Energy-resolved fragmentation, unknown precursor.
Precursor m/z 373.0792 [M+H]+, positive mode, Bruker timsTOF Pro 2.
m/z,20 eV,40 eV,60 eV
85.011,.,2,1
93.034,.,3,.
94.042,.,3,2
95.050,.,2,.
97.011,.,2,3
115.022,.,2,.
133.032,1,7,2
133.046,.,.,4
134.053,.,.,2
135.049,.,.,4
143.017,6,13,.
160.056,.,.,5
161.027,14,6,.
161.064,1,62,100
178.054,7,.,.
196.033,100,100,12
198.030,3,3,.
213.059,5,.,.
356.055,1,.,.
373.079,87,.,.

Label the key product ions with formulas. 196.033 C10H8ClFN+
Give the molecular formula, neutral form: C16H18ClFN2O3S
Which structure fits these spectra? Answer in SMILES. O=C(NCCc1c[nH]c2cc(F)c(Cl)cc12)C1CCCS(=O)(=O)C1
What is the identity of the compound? N-[2-(5-chloro-6-fluoro-1H-indol-3-yl)ethyl]-1,1-dioxo-1lambda6-thiane-3-carboxamide
